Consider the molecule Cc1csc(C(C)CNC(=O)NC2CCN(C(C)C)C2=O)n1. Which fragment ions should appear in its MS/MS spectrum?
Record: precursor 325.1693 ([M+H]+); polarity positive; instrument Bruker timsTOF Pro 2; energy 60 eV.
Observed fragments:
72.081 / 189 C4H10N+
73.011 / 147
99.056 / 190 C4H7N2O+
100.022 / 51 C4H6NS+
112.022 / 406 C5H6NS+
126.038 / 669 C6H8NS+
127.045 / 554 C6H9NS+
140.053 / 1000 C7H10NS+
183.059 / 87 C8H11N2OS+
